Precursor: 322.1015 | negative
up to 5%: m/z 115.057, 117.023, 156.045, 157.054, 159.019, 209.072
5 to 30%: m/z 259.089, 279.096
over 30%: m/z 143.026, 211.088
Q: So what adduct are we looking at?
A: [M-H]-
Q: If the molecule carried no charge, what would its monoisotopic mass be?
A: 323.1081
Q: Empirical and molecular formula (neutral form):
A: C15H15F2N3O3
Q: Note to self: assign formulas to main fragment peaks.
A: 279.096 C14H13F2N2O2-, 259.089 C14H12FN2O2-, 211.088 C13H11N2O-, 159.019 C8H3N2O2-, 143.026 C8H3N2O-
Q: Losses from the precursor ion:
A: CHNO (isocyanic acid) to 279.096
Q: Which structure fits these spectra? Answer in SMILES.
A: NC(=O)c1nc2cc(NC(=O)C3(C(F)F)CCCC3)ccc2o1
Q: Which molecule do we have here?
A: 5-[1-(difluoromethyl)cyclopentaneamido]-1,3-benzoxazole-2-carboxamide
Q: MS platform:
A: Bruker timsTOF Pro 2
Q: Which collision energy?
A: 40 eV
Q: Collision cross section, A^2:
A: 174.9
